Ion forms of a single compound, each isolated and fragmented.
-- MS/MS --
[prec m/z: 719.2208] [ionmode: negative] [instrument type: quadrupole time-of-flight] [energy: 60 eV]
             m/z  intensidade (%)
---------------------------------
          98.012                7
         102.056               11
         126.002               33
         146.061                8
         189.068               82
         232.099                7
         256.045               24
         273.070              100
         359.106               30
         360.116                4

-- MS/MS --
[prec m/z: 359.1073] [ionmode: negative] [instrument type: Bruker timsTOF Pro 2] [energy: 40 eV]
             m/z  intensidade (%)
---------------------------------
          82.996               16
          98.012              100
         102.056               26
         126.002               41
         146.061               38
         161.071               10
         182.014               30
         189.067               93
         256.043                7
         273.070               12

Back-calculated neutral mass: 360.1140 from 719.2208 as [2M-H]-, 360.1146 from 359.1073 as [M-H]-.
formula	C18H20N2O4S
fragments	from the [M-H]- precursor, 189.067 C10H9N2O2-; 182.014 C7H6N2O2S-; 146.061 C9H8NO-; 126.002 C5H4NOS-; 102.056 C4H8NO2-
smiles	CC(CC(=O)O)NC(=O)C(Cc1ccccc1)NC(=O)c1cccs1
